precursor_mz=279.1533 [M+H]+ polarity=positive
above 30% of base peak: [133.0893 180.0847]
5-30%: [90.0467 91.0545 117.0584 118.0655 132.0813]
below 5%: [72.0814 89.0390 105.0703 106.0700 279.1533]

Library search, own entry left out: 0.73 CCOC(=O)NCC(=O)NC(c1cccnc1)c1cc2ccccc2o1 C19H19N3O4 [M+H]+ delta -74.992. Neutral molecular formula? C15H22N2OS. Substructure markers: 91.0545 = benzyl/tropylium. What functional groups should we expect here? amide; aniline nitrogen; thioether; benzene ring; pyrrolidine. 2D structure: CSCc1cccc(NC(C)C(=O)N2CCCC2)c1. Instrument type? Bruker timsTOF Pro 2. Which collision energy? 20/40/60 eV combined. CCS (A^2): 166.3.
